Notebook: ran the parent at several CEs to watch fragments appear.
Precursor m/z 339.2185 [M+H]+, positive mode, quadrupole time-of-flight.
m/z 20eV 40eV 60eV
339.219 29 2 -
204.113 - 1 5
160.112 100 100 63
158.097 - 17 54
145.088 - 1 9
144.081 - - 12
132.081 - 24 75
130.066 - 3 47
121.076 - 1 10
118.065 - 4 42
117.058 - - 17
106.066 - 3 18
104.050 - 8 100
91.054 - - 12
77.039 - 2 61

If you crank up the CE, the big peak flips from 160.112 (C11H14N+) to 104.050 (C7H6N+).
1. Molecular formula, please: C20H26N4O
2. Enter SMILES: CN(C)c1ccnc(C(=O)N(C)C2CCCN(c3ccccc3)C2)c1
